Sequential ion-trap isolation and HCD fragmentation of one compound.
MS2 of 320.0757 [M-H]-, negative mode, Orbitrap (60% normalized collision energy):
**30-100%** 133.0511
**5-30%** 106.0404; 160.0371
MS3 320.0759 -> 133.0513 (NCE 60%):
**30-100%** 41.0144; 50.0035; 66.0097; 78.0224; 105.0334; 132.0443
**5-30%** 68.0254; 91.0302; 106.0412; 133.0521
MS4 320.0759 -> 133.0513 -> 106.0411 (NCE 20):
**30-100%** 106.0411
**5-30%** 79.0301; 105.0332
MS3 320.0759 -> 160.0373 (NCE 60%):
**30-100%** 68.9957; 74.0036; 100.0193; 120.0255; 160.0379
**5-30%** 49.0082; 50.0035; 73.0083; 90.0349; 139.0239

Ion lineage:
C14H9F3N5O- -(C8H4F3NO)-> C6H5N4- -(CHN)-> C5H4N3-
C14H9F3N5O- -(C7H4N4O)-> C7H5F3N-
1. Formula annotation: C14H10F3N5O
2. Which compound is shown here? 3-{[1,2,4]TRIAZOLO[1,5-A]PYRIDIN-8-YL}-1-[3-(TRIFLUOROMETHYL)PHENYL]UREA
3. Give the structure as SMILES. O=C(Nc1cccc(C(F)(F)F)c1)Nc1cccn2ncnc12
